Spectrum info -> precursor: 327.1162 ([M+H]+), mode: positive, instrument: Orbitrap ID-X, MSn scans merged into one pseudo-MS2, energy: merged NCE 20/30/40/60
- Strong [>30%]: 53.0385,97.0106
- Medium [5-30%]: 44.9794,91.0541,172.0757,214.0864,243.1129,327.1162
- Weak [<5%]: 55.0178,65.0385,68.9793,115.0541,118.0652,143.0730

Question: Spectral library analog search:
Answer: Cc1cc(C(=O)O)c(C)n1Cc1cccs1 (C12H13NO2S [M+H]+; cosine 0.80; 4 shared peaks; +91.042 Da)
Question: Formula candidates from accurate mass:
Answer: C18H18N2O2S (+0.1 ppm), C10H20ClFN6OS (-0.8 ppm), C15H19FN2O3S (-3.4 ppm); 33 CHNOPSFCl formulas within 5 ppm
Question: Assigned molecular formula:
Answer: C18H18N2O2S
Question: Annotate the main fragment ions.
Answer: 243.1129 C14H15N2O2+; 214.0864 C13H12NO2+; 172.0757 C11H10NO+; 97.0106 C5H5S+; 91.0541 C7H7+
Question: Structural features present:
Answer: amide; benzene ring; thiophene
Question: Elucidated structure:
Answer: N(Cc1cccs1)C(=O)CCc1conc1-c1ccc(C)cc1
Question: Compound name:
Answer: 3-[3-(4-METHYLPHENYL)-1,2-OXAZOL-4-YL]-N-[(THIOPHEN-2-YL)METHYL]PROPANAMIDE
